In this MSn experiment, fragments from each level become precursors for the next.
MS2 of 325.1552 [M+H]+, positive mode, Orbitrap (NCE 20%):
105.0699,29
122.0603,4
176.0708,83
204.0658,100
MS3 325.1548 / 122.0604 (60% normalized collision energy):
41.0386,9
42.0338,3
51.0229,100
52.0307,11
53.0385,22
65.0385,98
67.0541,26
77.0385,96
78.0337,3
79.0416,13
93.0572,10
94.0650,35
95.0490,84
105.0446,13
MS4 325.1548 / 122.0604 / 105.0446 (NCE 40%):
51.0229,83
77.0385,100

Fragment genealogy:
C19H21N2O3+, minus C12H13NO2 gives C7H8NO+
1. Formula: C19H20N2O3
2. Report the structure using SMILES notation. CC(NC(=O)CN1C(=O)CCOc2ccccc21)c1ccccc1
